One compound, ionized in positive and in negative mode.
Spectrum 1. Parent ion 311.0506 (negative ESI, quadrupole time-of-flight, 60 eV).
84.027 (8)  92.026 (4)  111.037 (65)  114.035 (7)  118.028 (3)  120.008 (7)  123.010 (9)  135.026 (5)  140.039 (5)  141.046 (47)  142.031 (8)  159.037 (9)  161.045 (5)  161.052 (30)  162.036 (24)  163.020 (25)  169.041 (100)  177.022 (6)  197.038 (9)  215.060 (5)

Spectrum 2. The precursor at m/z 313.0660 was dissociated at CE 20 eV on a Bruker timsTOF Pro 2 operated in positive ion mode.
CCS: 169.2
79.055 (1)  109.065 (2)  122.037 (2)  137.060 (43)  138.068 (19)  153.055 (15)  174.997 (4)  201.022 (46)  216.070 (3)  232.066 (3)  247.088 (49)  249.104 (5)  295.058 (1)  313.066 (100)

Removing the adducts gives 312.0579 from 311.0506 as [M-H]-, 312.0587 from 313.0660 as [M+H]+.
Molecular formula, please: C13H13FN2O4S. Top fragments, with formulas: from the [M+H]+ precursor, 201.022 C8H9O4S+; 174.997 C5H4FN2O2S+; 137.060 C8H9O2+. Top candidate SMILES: O(C)c1cc(S(=O)(=O)Nc2ccc(F)cn2)ccc1OC.
